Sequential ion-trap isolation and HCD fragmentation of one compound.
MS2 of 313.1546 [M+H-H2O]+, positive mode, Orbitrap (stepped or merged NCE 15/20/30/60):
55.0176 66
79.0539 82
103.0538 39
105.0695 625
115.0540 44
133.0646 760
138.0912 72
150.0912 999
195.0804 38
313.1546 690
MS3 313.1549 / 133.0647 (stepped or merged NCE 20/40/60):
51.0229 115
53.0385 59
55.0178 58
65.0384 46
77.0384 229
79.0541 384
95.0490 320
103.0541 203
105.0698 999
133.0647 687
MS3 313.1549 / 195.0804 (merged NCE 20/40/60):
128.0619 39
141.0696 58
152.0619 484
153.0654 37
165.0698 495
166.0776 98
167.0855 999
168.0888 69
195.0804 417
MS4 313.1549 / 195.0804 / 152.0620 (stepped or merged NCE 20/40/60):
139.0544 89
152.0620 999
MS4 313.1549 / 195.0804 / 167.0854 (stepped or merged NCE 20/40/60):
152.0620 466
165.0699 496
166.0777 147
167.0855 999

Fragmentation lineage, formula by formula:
C18H21N2O3+, minus C9H12N2O2 gives C9H9O+
Question: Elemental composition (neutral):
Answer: C18H22N2O4
Question: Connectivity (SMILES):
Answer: CCOc1ccc(NC(=O)NCC2(O)CCCc3occc32)cc1
